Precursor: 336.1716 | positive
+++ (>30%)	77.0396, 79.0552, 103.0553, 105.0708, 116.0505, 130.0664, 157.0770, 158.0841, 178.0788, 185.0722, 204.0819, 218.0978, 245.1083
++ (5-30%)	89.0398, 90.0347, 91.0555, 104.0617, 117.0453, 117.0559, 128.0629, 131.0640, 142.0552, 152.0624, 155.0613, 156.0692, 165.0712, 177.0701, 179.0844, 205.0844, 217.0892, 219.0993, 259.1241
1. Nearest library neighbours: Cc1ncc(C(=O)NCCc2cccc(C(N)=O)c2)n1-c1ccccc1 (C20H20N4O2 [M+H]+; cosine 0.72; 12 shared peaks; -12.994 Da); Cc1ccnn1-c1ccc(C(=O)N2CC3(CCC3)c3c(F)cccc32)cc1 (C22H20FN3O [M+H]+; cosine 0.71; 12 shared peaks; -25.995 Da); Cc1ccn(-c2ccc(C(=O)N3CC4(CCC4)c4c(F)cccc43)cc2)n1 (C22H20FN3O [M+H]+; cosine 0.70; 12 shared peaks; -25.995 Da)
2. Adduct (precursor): [M+H]+
3. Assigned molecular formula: C20H21N3O2
4. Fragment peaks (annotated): 204.0819 C15H10N+; 185.0722 C11H9N2O+; 157.0770 C10H9N2+; 130.0664 C9H8N+; 116.0505 C8H6N+; 105.0708 C8H9+; 103.0553 C8H7+; 77.0396 C6H5+
5. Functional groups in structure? amide; methoxy; benzene ring; pyrazole
6. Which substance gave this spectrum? N-{[3-(methoxymethyl)phenyl]methyl}-4-(5-methyl-1H-pyrazol-1-yl)benzamide
7. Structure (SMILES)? c1c(CNC(=O)c2ccc(-n3nccc3C)cc2)cccc1COC
8. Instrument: Bruker timsTOF Pro 2
9. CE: 60 eV
10. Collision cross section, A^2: 174.2
